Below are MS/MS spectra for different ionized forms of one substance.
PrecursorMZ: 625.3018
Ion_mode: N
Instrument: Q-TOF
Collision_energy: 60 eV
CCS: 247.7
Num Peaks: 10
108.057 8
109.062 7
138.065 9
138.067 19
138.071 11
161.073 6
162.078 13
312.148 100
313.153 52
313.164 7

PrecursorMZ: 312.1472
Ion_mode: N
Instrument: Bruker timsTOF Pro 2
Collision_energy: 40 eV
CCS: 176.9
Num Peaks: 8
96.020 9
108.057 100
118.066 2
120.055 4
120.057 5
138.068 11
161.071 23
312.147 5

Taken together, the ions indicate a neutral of 313.1545 from 625.3018 as [2M-H]-, 313.1545 from 312.1472 as [M-H]-.
formula: C16H19N5O2
fragments: from the [M-H]- precursor, 161.071 C9H9N2O-; 138.068 C6H8N3O-; 120.057 C6H6N3-; 108.057 C5H6N3-; 96.020 C3H2N3O-
smiles: O=C(NCC1CCOC1c1ncn[nH]1)c1cccnc1C1CC1
